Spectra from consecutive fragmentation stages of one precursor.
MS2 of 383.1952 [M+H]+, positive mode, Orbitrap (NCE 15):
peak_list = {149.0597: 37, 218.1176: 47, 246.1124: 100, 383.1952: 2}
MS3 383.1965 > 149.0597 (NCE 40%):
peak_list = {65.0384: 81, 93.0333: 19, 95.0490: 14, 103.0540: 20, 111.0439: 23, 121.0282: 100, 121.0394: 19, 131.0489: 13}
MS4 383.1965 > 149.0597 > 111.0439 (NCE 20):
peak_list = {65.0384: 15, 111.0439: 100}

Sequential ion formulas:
C22H27N2O4+ -(C13H18N2O2)-> C9H9O2+ -(C3H2)-> C6H7O2+
Question: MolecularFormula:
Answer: C22H26N2O4
Question: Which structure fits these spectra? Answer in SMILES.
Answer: CCOc1ccccc1C(=O)N1CCCC1C(=O)NCCc1ccc(O)cc1
